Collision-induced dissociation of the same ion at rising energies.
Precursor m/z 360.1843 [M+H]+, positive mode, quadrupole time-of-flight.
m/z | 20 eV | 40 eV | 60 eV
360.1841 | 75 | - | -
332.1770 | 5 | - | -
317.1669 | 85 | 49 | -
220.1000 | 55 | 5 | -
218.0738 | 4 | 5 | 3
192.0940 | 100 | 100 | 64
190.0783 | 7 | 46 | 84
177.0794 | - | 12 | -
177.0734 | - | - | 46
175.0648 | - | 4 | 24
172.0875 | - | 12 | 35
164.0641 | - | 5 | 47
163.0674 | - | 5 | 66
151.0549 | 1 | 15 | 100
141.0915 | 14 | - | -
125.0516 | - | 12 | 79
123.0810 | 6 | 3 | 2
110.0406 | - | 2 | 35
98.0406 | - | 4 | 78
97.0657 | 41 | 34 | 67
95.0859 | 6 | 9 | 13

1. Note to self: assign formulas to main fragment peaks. 220.1000 C10H11FN5+; 177.0734 C11H10FO+; 151.0549 C9H8FO+; 141.0915 C8H13O2+; 110.0406 C6H5FN+; 97.0657 C6H9O+; 95.0859 C7H11+
2. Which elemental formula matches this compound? C18H22FN5O2
3. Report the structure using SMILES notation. O=C(CCC1CCCOC1)Nc1cc(-n2nnnc2C2CC2)ccc1F
4. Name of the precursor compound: N-[5-(5-cyclopropyl-1H-1,2,3,4-tetrazol-1-yl)-2-fluorophenyl]-3-(oxan-3-yl)propanamide
